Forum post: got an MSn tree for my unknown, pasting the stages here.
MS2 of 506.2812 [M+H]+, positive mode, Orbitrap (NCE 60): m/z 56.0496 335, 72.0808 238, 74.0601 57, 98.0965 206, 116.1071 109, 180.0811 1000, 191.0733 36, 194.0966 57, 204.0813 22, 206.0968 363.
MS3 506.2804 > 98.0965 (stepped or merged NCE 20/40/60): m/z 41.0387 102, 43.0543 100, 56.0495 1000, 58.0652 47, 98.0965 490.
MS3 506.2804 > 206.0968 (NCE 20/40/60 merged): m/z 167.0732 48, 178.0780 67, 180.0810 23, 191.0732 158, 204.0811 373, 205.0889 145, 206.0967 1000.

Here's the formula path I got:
C33H36N3O2+ -(C27H24N2O2)-> C6H12N+
C33H36N3O2+ -(C18H24N2O2)-> C15H12N+
{"formula": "C33H35N3O2", "smiles": "CC(C)NCC(O)COC(Cn1c2ccccc2c2ccccc21)Cn1c2ccccc2c2ccccc21"}
